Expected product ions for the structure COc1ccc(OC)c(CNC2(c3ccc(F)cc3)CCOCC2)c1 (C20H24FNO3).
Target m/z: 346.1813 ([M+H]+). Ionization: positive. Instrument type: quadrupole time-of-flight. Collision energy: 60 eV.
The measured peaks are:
Strong (above 30% of base peak)	109.046 [C7H6F+] / 121.046 [C8H6F+] / 121.065
Medium (5-30%)	77.040 / 91.056 / 101.040 / 103.055 / 115.055 / 123.061 [C8H8F+] / 129.071 / 133.046 [C9H6F+] / 134.053 [C9H7F+] / 135.061 [C9H8F+] / 146.054 [C10H7F+] / 149.077 [C10H10F+] / 151.076
